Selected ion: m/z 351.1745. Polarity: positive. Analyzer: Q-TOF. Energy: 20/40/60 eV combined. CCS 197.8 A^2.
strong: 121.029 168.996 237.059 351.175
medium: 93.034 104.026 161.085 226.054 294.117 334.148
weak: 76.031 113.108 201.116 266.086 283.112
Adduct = [M+H]+
Formula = C18H26N2O3S
Smiles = CC1CN(C(=O)c2ccc(S(=O)(=O)C3CCCC3)cc2)CC(C)N1
Name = 1-[4-(cyclopentanesulfonyl)benzoyl]-3,5-dimethylpiperazine
